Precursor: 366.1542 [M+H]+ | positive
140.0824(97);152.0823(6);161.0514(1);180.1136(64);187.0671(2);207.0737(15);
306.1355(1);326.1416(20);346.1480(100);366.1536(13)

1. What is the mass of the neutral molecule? 365.1463
2. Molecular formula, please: C17H18F3N5O
3. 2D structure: n1(CCCNc2cc(C#N)ccc2C(F)(F)F)nc2n(c1=O)CCCC2
4. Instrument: Bruker timsTOF Pro 2
5. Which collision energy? 20 eV
6. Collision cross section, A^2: 182.0
